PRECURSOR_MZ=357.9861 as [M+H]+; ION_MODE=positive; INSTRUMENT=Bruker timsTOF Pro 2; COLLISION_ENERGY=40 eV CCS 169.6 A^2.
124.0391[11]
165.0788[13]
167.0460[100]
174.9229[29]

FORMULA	C12H12BrN3O3S
PRECURSOR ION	C12H13BrN3O3S+
FRAGMENTS	174.9229 C5H4BrS+; 167.0460 C7H7N2O3+; 124.0391 C6H6NO2+
SMILES	O=C1NC(=O)C2CN(C(=O)NCc3sccc3Br)CC12
NAME	(3aR,6aS)-N-[(3-bromothiophen-2-yl)methyl]-4,6-dioxo-octahydropyrrolo[3,4-c]pyrrole-2-carboxamide
